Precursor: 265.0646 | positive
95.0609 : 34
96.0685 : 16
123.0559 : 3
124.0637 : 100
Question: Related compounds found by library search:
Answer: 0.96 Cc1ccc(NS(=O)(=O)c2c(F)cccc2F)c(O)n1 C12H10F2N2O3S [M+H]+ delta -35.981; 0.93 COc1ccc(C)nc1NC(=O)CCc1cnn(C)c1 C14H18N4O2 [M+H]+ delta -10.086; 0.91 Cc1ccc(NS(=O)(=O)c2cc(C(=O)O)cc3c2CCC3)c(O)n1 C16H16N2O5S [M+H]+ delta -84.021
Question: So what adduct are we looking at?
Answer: [M+H]+
Question: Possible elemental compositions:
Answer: C12H12N2O3S (+1.7 ppm), C9H10F6O2 (-4.5 ppm), C8H12N2O8 (-7.7 ppm); 39 CHNOPSFCl formulas within 10 ppm
Question: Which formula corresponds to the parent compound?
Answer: C12H12N2O3S
Question: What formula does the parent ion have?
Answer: C12H13N2O3S+
Question: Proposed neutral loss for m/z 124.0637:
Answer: C6H5O2S
Question: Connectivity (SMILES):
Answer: Cc1ccc(NS(=O)(=O)c2ccccc2)c(O)n1
Question: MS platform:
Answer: Bruker timsTOF Pro 2
Question: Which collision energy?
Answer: 40 eV
Question: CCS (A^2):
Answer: 153.9
